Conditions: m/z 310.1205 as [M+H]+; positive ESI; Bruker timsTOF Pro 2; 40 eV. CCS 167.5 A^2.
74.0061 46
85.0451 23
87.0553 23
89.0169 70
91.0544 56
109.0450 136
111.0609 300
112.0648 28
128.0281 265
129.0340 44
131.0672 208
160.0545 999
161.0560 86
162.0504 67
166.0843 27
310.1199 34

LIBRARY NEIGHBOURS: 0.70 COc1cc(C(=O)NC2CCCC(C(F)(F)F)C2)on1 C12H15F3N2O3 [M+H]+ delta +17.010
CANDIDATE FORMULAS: C16H20ClNO3 (+0.2 ppm), C12H18F3N3OS (+3.1 ppm), C10H20F4NO3P (+5.0 ppm), C14H17ClFN5 (-7.9 ppm); 37 CHNOPSFCl formulas within 10 ppm
FORMULA: C12H18F3N3OS
SMILES: COCc1nnc(N(C)C2CCC(C(F)(F)F)CC2)s1
